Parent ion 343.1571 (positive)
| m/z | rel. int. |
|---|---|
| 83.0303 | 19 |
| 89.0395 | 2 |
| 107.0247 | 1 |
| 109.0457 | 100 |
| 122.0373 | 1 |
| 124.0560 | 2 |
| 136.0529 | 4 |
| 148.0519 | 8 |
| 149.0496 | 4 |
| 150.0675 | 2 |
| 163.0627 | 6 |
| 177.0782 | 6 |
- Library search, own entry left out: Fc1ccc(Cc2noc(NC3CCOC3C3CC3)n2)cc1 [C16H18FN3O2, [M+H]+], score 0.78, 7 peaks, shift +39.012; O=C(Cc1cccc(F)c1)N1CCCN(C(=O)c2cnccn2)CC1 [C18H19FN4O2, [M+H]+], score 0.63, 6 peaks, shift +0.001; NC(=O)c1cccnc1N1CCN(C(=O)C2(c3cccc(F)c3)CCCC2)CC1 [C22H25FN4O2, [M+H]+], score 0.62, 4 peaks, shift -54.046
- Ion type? [M+H]+
- Empirical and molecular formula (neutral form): C18H19FN4O2
- Functional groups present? benzene ring, pyrimidine, aryl fluoride
- SMILES: Cc1noc2ncnc(N(Cc3cccc(F)c3)CC3CCCO3)c12
- Instrument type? Bruker timsTOF Pro 2
- Energy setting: 60 eV
- CCS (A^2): 180.5
